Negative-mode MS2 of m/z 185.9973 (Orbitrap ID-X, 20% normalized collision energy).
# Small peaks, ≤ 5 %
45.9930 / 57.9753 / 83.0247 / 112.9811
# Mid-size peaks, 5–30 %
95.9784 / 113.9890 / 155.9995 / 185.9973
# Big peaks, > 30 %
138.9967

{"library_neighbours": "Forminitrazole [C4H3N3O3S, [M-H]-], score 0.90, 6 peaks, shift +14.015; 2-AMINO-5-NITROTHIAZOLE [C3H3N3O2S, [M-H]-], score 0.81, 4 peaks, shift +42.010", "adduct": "[M-H]-", "formula": "C5H5N3O3S", "groups": "amide; nitro; thiazole", "smiles": "CC(=O)Nc1ncc([N+](=O)[O-])s1", "name": "Nithiamide"}
